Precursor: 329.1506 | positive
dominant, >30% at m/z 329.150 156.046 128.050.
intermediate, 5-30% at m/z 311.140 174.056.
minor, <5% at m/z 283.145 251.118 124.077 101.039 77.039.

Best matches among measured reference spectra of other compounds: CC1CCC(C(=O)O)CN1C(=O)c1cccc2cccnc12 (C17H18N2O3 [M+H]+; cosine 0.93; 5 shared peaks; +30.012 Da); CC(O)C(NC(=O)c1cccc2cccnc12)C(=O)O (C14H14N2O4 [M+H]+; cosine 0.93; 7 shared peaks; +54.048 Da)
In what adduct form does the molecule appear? [M+H]+
Formulas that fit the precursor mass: C18H20N2O4 (+3.1 ppm), C16H22F2N2OS (+3.8 ppm), C10H24N4O6S (+5.1 ppm); 50 CHNOPSFCl formulas within 10 ppm
So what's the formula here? C18H20N2O4
Fragment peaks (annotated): 311.140 C18H19N2O3+; 283.145 C17H19N2O2+; 156.046 C10H6NO+; 128.050 C9H6N+
Proposed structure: COCC1(C(=O)O)CCCN(C(=O)c2cccc3cccnc23)C1
Which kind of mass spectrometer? Bruker timsTOF Pro 2
Collision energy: stepped 20/40/60 eV
CCS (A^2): 171.1
